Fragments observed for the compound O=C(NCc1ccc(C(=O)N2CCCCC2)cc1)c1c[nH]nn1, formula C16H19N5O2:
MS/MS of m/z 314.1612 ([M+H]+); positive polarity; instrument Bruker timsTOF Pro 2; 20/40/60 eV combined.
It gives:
strong (>30%): 91.0545 174.1282 202.1231 314.1619
medium (5-30%): 84.0812 89.0388 90.0465 118.0415 160.0397 201.0667 204.1374 229.0726 231.1498 257.1288 258.1609 286.1551
Collision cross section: 182.5
